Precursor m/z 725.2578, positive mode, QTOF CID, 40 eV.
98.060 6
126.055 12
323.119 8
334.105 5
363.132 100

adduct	[2M+H]+
neutral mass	362.1242
formula	C19H17F3N2O2
groups	amide; lactam; benzene ring; trifluoromethyl
smiles	O=C1CCC(C(=O)Nc2ccc(-c3ccccc3)c(C(F)(F)F)c2)CN1
